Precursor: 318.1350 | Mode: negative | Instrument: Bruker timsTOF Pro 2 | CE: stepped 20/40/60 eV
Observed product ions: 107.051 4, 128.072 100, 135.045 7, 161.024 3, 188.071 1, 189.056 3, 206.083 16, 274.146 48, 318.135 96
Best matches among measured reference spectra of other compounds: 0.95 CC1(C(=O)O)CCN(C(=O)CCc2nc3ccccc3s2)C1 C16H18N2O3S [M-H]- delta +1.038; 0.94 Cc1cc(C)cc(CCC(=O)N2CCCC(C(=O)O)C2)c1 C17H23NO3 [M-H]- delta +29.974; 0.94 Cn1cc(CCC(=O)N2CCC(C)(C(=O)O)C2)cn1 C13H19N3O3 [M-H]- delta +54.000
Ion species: [M-H]-
Composition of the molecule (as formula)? C17H21NO5
Which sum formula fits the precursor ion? C17H20NO5-
Annotated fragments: 274.146 C16H20NO3-, 206.083 C11H12NO3-, 135.045 C8H7O2-, 128.072 C6H10NO2-, 107.051 C7H7O-
Which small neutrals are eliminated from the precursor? CO2 (carbon dioxide) to 274.146
Can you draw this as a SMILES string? O=C(O)C1CCCN(C(=O)CCc2ccc3c(c2)OCCO3)C1
